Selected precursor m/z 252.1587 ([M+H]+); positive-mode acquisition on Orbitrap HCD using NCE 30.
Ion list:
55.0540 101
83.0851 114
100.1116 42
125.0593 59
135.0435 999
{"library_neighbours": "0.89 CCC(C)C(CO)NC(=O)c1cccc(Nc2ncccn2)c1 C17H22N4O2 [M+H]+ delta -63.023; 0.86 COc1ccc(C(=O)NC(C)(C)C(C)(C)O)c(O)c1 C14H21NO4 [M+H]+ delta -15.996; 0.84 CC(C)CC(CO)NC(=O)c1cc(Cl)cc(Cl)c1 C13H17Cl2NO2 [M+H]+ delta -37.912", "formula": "C14H21NO3", "fragments": "135.0435 C8H7O2+, 125.0593 C7H9O2+, 100.1116 C6H14N+, 83.0851 C6H11+, 55.0540 C4H7+", "diagnostic_ions": "135.0435 = methylenedioxybenzyl or methoxybenzoyl", "smiles": "COc1cccc(C(=O)NC(CO)CC(C)C)c1"}
